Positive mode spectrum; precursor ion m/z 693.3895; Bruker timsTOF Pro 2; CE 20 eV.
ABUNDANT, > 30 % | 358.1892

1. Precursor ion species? [2M+Na]+
2. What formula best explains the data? C21H25N3O
